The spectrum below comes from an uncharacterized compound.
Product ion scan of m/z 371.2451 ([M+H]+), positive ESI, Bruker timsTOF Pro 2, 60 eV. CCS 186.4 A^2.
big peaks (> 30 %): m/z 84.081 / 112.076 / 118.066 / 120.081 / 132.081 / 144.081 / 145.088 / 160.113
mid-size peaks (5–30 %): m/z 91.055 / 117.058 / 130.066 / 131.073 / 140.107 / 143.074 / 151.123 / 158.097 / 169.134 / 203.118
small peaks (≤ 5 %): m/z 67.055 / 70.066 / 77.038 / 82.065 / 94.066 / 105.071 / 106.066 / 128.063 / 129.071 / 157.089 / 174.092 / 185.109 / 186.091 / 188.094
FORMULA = C21H30N4O2
SMILES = CN1CCC(CNC(=O)N2CCCC(C(=O)NC3CC3)C2)c2ccccc21
